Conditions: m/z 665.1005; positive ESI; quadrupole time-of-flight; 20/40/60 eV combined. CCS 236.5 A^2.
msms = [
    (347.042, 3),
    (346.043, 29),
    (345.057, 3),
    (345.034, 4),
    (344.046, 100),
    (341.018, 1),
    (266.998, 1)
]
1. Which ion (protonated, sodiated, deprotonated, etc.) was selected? [2M+Na]+
2. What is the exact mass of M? 321.0568
3. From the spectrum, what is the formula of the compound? C16H13ClFNO3
4. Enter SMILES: O=C(O)Cc1cccc(NC(=O)Cc2c(F)cccc2Cl)c1
